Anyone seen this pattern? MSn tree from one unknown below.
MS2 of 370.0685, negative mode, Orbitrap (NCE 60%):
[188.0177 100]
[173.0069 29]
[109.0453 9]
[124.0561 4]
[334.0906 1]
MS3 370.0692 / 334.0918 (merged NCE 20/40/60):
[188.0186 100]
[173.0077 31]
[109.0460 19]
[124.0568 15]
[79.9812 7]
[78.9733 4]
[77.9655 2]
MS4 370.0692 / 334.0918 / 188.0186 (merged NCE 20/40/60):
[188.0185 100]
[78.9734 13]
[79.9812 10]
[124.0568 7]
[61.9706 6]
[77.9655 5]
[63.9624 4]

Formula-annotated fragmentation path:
C17H18ClFNO3S-, minus ClH gives C17H17FNO3S-, minus C10H10O gives C7H7FNO2S-
Q: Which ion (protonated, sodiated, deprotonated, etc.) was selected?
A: [M+Cl]-
Q: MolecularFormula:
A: C17H18FNO3S
Q: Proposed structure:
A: Cc1cc(F)ccc1S(=O)(=O)NCC1(O)Cc2ccccc2C1
